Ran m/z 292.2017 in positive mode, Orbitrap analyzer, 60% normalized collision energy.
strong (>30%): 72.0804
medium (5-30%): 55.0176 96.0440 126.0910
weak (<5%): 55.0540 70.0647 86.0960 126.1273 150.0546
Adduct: [M+H]+
Fragments: 126.0910 C7H12NO+; 96.0440 C5H6NO+; 72.0804 C4H10N+; 55.0540 C4H7+; 55.0176 C3H3O+
Formula: C16H25N3O2
Smiles: CC(C)(CNC(=O)CCn1ccccc1=O)N1CCCC1
